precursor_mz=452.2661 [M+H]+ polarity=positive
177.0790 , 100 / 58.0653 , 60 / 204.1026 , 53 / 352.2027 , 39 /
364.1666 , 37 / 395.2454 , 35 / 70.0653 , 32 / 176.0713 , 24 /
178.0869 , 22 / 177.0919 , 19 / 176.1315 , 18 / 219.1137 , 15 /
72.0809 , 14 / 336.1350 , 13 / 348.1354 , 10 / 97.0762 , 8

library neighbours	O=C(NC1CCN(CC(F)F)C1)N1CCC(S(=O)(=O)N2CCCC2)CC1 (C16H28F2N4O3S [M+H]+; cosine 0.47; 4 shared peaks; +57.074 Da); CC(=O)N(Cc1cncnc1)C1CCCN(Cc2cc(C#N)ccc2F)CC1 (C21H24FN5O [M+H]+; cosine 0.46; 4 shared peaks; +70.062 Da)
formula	C25H33N5O3
fragments	204.1026 C12H14NO2+; 177.0790 C10H11NO2+; 58.0653 C3H8N+
name	(rac)-BAY1238097
smiles	CNC(=O)N1N=C(c2ccc(N3CCN(C)CC3)cc2)c2cc(OC)c(OC)cc2CC1C
instrument	Orbitrap ID-X
collision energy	NCE 45%
